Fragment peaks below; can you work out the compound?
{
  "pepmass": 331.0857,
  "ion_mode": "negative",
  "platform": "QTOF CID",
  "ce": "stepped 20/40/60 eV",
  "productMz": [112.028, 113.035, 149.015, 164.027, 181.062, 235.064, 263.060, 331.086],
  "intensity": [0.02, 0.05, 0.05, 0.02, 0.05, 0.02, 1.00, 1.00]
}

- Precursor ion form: [M-H]-
- Formula: C17H17ClN2O3
- Structure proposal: CC(NC(=O)c1ccco1)C(=O)NC1CCc2c(Cl)cccc21
- Assigned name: N-(4-chloro-2,3-dihydro-1H-inden-1-yl)-2-[(furan-2-yl)formamido]propanamide
